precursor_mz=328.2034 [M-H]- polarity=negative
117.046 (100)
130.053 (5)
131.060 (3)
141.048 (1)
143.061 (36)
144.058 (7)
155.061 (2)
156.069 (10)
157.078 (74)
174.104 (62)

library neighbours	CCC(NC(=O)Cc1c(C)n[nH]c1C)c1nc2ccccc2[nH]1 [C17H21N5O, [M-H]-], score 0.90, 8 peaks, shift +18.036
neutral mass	329.2103
formula	C19H27N3O2
fragments	174.104 C10H12N3-, 157.078 C10H9N2-, 156.069 C10H8N2-, 143.061 C9H7N2-, 117.046 C7H5N2-
smiles	CCC(NC(=O)CCCC1CCOCC1)c1nc2ccccc2[nH]1
instrument	Bruker timsTOF Pro 2
collision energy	60 eV
ccs	183.5
